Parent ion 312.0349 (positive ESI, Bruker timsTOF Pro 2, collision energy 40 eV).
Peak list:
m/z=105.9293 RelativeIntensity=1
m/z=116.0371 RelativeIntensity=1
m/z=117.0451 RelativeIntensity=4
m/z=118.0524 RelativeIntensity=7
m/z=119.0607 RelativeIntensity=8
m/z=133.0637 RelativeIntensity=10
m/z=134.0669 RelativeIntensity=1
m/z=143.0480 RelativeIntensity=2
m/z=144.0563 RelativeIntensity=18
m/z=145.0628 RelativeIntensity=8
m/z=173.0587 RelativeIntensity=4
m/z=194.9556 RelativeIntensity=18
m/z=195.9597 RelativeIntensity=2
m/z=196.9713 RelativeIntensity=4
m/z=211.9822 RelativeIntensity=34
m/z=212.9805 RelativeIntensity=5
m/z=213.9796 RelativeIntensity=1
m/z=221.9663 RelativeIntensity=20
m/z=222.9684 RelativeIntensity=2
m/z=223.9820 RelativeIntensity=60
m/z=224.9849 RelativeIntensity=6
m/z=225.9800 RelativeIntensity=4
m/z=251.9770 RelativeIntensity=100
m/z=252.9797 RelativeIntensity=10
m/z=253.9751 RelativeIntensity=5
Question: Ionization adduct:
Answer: [M+H]+
Question: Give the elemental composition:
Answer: C12H14BrN3O2
Question: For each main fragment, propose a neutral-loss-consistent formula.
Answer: 251.9770 C9H7BrN3O+, 223.9820 C8H7BrN3+, 211.9822 C7H7BrN3+
Question: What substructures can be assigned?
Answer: amide, pyridine, aryl bromide
Question: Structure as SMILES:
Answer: N(C(=O)COC(C)C)c1ncc2[nH]ccc2c1Br
